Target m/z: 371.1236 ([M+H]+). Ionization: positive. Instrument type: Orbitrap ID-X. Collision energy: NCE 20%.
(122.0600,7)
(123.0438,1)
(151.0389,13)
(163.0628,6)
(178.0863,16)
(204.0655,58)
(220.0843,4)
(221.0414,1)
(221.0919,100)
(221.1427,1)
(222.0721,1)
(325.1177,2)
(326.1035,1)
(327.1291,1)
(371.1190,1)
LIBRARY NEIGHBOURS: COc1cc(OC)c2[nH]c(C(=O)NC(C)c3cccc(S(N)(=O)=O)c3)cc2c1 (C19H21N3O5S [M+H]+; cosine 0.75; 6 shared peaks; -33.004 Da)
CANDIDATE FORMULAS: C19H18N2O6 (-0.4 ppm), C18H24FO3PS (-1.2 ppm), C11H22N4O8S (+1.3 ppm), C12H23F4O6P (-1.4 ppm); 63 CHNOPSFCl formulas within 5 ppm
FORMULA: C19H18N2O6
PRECURSOR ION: C19H19N2O6+
SMILES: COc1ccc(OC)c2[nH]c(C(=O)NC(C(=O)O)c3ccc(O)cc3)cc12
